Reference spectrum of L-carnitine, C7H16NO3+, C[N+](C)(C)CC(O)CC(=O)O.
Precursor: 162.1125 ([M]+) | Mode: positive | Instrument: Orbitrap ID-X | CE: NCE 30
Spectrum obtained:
#mass	I(rel)	assignment
43.0177	24	C2H3O+
57.0332	6	C3H5O+
60.0805	76	C3H10N+
85.0280	47	C4H5O2+
102.0910	32	C5H12NO+
103.0387	100	C4H7O3+
162.1124	77	C7H16NO3+
